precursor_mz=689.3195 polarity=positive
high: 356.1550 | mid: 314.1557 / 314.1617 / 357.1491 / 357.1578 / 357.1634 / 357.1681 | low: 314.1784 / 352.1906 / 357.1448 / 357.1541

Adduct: [2M+Na]+
Formula: C18H21F2N3O
Precursor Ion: C36H42F4N6NaO2+
Instrument: Bruker timsTOF Pro 2
Collision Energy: 40 eV
Ccs: 280.4
